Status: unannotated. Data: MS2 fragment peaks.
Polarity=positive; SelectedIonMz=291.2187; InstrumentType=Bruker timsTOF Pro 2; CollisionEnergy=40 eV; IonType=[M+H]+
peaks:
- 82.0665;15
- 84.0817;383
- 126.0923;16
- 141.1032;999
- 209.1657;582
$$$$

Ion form [M+H]+; neutral M computed as 291.2187 - 1.0073 = 290.2114.
Neutral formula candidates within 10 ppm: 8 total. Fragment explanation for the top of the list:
C13H27FN4O2 -1.3 ppm, 100%
C16H26N4O +2.6 ppm, 100%
C14H31N2O2P -3.1 ppm, 100%
C13H30N4OS -9.0 ppm, 71%
Coverage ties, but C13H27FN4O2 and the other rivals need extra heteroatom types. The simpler C16H26N4O is right (+2.6 ppm; RDBE 6).
Product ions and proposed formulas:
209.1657 C12H21N2O+, loss of C4H6N2
141.1032 C7H13N2O+, loss of C9H14N2
84.0817 C5H10N+, loss of C11H17N3O
Matched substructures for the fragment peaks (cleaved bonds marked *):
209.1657 *CC1CCCN1C(=O)N(C)C1CCCC1
Conclusion: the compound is C1CCC(Cn2ccnc2C)N1C(=O)N(C)C1CCCC1, formula C16H26N4O.
